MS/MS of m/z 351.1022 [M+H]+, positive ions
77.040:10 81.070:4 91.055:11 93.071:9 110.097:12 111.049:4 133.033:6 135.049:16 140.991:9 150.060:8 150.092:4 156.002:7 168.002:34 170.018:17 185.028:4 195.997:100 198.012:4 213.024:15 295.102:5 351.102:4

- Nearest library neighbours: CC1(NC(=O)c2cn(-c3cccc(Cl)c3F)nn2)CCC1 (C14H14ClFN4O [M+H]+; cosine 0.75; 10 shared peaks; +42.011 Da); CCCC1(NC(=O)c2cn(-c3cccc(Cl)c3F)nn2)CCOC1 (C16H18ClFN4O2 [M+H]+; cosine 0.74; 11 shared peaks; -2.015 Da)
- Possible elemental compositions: C16H16ClFN4O2 (+1.0 ppm), C16H15F5O3 (+2.3 ppm), C14H21ClFN2O3P (-3.7 ppm), C19H23ClS2 (+5.6 ppm), C19H12F2N4O (-8.6 ppm); 112 CHNOPSFCl formulas within 10 ppm
- What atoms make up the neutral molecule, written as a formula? C16H16ClFN4O2
- Major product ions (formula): 110.097 C7H12N+, 81.070 C6H9+
- SMILES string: O=C(NC1CC(O)C12CCC2)c1cn(-c2cccc(Cl)c2F)nn1
- MS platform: Bruker timsTOF Pro 2
- Energy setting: stepped 20/40/60 eV
- CCS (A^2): 184.2
